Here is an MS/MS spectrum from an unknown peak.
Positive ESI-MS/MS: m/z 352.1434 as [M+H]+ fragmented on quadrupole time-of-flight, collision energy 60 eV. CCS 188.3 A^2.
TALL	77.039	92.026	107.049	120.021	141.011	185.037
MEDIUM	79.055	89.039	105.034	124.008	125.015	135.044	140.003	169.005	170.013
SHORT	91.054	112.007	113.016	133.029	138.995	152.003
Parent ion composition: C17H23ClN3O3+. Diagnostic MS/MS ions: 125.015 = chlorobenzyl; 107.049 = hydroxybenzyl; 77.039 = phenyl. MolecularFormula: C17H22ClN3O3. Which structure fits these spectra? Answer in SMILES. C(c1nnc(NCc2cc(Cl)c(OC)c(OC)c2)o1)C1CCCC1.
